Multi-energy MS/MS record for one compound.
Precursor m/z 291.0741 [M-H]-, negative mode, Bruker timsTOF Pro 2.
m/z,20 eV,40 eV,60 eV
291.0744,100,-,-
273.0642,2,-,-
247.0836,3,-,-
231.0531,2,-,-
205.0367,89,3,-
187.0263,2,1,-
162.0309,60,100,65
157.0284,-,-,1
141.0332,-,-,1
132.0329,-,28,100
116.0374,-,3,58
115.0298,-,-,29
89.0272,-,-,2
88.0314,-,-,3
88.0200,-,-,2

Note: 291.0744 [C12H11N4O5-] is the top peak at low CE, replaced by 132.0329 [C7H4N2O-] once the energy is high.
What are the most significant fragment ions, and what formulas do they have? 205.0367 C8H5N4O3-; 162.0309 C7H4N3O2-; 132.0329 C7H4N2O-; 115.0298 C7H3N2-. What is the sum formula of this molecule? C12H12N4O5. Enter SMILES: CC(CC(=O)O)NC(=O)c1n[nH]c2ccc([N+](=O)[O-])cc12. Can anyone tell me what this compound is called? 3-[(5-nitro-1H-indazol-3-yl)formamido]butanoic acid.
